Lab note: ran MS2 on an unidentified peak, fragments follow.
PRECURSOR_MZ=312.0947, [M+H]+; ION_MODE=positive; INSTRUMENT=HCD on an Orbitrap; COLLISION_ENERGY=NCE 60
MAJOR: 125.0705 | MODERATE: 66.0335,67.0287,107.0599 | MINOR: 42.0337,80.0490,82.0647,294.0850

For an [M+H]+ ion, the uncharged species has mass 312.0947 - 1.0073 = 311.0874 Da.
Mass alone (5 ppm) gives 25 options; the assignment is C14H12F3N3O2, error -2.4 ppm, RDBE 9.
Peak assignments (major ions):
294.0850 C14H11F3N3O+, loss of water (H2O)
107.0599 C6H7N2+, loss of C8H6F3NO2
80.0490 C5H6N+, loss of C9H7F3N2O2
Substructure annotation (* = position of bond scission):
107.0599 *c1nc(C)cc(C)n1
With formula C14H12F3N3O2, the structure that explains the spectrum is Cc1cc(C)nc(C(=O)Nc2ccc(OC(F)(F)F)cc2)n1.
